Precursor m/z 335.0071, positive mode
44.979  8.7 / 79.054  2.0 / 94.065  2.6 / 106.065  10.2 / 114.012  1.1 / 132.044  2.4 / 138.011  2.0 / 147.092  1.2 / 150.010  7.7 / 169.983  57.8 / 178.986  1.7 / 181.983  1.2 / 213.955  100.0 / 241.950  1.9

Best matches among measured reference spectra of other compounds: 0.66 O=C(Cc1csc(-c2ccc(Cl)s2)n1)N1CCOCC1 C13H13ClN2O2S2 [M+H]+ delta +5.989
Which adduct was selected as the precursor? [M+H]+
Candidate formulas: C15H11ClN2OS2 (-0.9 ppm), C10H14ClF2O4PS (-2.6 ppm), C9H8Cl2N6O4 (+4.2 ppm); 57 CHNOPSFCl formulas within 5 ppm
Which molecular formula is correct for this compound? C15H11ClN2OS2
What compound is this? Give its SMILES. O=C(CSc1nc2cc(Cl)ccc2s1)Nc1ccccc1
Which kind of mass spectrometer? Orbitrap ID-X
Collision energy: NCE 60%
